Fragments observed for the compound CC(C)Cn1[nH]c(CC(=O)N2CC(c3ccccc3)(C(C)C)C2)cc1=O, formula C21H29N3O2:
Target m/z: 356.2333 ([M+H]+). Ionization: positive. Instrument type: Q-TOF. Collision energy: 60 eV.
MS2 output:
91.0548[515],97.0405[1000],103.0545[29],111.0561[34],115.0548[83],117.0709[182],120.0812[46],125.0355[162],134.0967[47],153.1032[89]
